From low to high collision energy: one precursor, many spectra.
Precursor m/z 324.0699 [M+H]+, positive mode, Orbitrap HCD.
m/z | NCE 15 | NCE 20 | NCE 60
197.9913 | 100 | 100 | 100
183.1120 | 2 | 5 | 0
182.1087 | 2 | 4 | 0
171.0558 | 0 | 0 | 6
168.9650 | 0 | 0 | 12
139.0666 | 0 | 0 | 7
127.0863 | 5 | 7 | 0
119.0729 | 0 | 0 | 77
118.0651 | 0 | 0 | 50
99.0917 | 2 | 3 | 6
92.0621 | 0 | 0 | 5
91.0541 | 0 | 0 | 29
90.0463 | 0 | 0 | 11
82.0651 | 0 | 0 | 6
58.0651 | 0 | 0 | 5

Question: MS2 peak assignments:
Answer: 197.9913 C8H9BrN+, 168.9650 C7H6Br+, 119.0729 C8H9N+, 118.0651 C8H8N+, 91.0541 C7H7+, 90.0463 C7H6+
Question: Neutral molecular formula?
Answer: C14H18BrN3O
Question: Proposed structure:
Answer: Cc1ccc(NCc2nc(CC(C)C)no2)cc1Br
